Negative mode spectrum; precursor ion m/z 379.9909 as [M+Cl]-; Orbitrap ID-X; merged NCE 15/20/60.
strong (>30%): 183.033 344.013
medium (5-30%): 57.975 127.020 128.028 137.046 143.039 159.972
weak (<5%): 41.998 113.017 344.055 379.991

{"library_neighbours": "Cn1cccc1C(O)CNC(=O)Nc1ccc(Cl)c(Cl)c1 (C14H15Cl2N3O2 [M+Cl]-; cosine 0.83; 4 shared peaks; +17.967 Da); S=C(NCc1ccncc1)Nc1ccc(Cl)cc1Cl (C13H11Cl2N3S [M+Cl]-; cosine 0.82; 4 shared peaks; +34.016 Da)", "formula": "C12H13Cl2N5OS", "smiles": "c1(CC)nnc(SCC(=O)Nc2cc(Cl)cc(Cl)c2)n1N"}
